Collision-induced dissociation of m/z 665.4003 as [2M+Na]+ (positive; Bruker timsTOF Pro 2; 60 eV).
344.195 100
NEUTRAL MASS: 321.2052
FORMULA: C17H27N3O3
FRAGMENTS: 344.195 C17H27N3NaO3+
